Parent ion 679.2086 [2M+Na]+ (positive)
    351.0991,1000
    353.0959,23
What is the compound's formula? C17H17ClN4O
Instrument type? Bruker timsTOF Pro 2
Energy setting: 20/40/60 eV combined
Collision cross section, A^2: 250.8
